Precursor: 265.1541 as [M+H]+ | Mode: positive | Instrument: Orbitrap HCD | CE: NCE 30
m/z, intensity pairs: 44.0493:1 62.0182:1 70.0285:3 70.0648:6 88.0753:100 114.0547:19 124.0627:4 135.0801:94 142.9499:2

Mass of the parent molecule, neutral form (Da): 264.1474
Exercise: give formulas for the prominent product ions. 135.0801 C9H11O+, 114.0547 C5H8NO2+, 88.0753 C4H10NO+
The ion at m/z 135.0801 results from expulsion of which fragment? C5H10N2O2
What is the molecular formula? C14H20N2O3
From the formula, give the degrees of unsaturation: 6
Inferred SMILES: COc1cc(C)cc(CNC(=O)N2CCOCC2)c1
